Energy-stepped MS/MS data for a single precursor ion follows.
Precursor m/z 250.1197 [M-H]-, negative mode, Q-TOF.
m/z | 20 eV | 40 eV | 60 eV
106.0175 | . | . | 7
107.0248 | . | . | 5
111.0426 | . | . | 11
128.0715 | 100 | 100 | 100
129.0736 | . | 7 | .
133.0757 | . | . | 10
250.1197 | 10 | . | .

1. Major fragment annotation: 128.0715 C6H10NO2-
2. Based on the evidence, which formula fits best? C12H17N3O3
3. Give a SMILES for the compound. Cn1cc(CC(=O)NC(CC2CC2)C(=O)O)cn1
4. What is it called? 3-cyclopropyl-2-[2-(1-methyl-1H-pyrazol-4-yl)acetamido]propanoic acid
